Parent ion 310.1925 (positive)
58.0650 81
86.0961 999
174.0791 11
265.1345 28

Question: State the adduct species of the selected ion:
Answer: [M+H]+
Question: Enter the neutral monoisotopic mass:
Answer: 309.1841
Question: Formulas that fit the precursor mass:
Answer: C16H24FN3O2 (-0.1 ppm), C9H24FN9S (-2.3 ppm), C18H28ClNO (-2.3 ppm), C11H25ClFN7 (+2.7 ppm), C19H23N3O (+3.6 ppm); 8 CHNOPSFCl formulas within 5 ppm
Question: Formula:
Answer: C19H23N3O
Question: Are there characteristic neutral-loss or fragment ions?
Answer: 58.0650 = dimethyliminium
Question: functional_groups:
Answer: tertiary amine, benzene ring, pyrazole
Question: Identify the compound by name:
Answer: Benzydamine
Question: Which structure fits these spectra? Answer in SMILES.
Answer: CN(C)CCCOc1nn(Cc2ccccc2)c2ccccc12
Question: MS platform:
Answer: Orbitrap ID-X
Question: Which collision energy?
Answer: 30% (normalized)
